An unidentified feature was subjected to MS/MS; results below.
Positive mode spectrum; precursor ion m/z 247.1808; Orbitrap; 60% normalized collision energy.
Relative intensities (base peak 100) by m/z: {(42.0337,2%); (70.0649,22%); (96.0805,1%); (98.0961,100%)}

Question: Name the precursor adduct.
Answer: [M+H]+
Question: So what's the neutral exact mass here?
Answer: 246.1732
Question: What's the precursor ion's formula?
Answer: C15H23N2O+
Question: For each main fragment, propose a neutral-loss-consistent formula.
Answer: 98.0961 C6H12N+, 70.0649 C4H8N+
Question: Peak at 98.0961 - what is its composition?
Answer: C6H12N+
Question: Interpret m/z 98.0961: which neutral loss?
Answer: C9H11NO
Question: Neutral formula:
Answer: C15H22N2O
Question: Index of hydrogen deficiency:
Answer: 6
Question: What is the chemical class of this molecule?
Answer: Piperidinecarboxylic acids and derivatives
Question: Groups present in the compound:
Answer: amide; tertiary amine; benzene ring; piperidine
Question: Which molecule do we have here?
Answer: mepivacaine
Question: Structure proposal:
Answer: C1CCN(C)C(C(=O)Nc2c(C)cccc2C)C1
